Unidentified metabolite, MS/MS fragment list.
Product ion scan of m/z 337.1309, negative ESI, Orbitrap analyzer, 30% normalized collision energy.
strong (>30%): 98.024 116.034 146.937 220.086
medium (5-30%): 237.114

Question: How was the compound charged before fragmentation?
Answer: [M-H]-
Question: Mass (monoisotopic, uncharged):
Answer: 338.1379
Question: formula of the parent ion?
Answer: C18H17N4O3-
Question: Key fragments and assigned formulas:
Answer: 237.114 C14H13N4-
Question: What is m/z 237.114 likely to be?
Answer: C14H13N4-
Question: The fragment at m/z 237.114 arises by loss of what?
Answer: C4H4O3
Question: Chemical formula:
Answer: C18H18N4O3
Question: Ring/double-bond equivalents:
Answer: 12
Question: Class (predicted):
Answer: Organoheterocyclic compounds / Imidazopyridines
Question: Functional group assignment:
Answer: carboxylic acid; amide; benzene ring; indole; imidazole
Question: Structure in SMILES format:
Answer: O=C(O)CCC(=O)N1CCc2[nH]cnc2C1c1cccc2[nH]ccc12
